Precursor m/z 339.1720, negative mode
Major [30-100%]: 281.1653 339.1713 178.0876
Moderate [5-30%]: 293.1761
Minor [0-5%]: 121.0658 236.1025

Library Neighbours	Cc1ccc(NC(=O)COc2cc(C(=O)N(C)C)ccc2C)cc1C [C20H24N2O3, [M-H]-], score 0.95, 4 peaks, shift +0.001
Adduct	[M-H]-
Neutral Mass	340.1787
Candidate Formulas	C20H24N2O3 (+1.7 ppm), C15H25ClN6O (+4.2 ppm), C13H29FN4OS2 (+7.6 ppm), C14H29ClN2O5 (+8.2 ppm); 40 CHNOPSFCl formulas within 10 ppm
Formula	C20H24N2O3
Fragments	281.1653 C18H21N2O-; 178.0876 C10H12NO2-; 121.0658 C8H9O-
Smiles	Cc1cc(C)cc(NC(=O)COc2cccc(C(=O)N(C)CC)c2)c1
Instrument	Bruker timsTOF Pro 2
Collision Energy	20 eV
Ccs	195.5
